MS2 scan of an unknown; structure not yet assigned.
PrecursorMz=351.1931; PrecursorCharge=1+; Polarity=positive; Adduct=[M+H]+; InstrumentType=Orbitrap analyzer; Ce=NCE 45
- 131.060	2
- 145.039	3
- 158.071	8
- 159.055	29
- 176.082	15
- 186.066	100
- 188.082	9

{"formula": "C19H22N6O", "smiles": "Cn1cc(-c2ncccc2C(=O)N2CCC(c3ccnn3C)CC2)cn1"}
